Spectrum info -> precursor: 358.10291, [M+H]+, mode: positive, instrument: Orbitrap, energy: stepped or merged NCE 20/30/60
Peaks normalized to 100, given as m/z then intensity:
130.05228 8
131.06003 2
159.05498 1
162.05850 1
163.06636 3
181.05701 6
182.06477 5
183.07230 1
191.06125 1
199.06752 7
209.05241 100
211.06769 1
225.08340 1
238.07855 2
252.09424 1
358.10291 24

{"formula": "C15H17F2N3O3S", "rdbe": "8", "smiles": "Cn1c(C(F)F)nc2cc(C(=O)N3CCCS(=O)(=O)CC3)ccc21"}
